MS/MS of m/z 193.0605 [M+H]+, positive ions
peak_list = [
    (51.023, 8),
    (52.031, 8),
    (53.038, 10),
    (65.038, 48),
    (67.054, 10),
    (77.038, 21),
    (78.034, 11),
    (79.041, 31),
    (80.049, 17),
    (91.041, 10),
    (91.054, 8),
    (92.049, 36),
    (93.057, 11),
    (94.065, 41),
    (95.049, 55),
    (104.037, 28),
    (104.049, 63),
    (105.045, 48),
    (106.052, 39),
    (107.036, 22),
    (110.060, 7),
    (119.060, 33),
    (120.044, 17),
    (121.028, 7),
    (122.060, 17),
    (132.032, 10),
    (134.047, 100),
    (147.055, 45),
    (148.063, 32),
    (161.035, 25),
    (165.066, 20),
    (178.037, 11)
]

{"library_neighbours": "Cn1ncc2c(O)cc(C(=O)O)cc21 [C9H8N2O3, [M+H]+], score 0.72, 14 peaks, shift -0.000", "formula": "C9H8N2O3", "fragments": "147.055 C8H7N2O+; 134.047 C7H6N2O+; 105.045 C6H5N2+", "diagnostic_ions": "77.038 = phenyl", "smiles": "Cn1ncc2cc(C(=O)O)cc(O)c21", "instrument": "Orbitrap ID-X", "collision_energy": "NCE 60%"}
